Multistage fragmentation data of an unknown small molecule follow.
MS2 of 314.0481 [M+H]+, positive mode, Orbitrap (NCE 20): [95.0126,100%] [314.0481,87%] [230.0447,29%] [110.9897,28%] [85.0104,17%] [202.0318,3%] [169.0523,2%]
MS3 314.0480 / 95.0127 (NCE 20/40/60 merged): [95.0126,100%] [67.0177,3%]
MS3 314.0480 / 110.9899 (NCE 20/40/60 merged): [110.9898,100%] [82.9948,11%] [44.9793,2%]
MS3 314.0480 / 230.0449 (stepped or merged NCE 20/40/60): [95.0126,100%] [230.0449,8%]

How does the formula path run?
C16H12NO4S+, minus C11H9NO2S gives C5H3O2+
C16H12NO4S+, minus C11H9NO3 gives C5H3OS+
C16H12NO4S+, minus C4H4S gives C12H8NO4+
Question: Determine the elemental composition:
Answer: C16H11NO4S
Question: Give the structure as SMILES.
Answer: c1coc(C(=O)Oc2cccc(NC(=O)c3cccs3)c2)c1
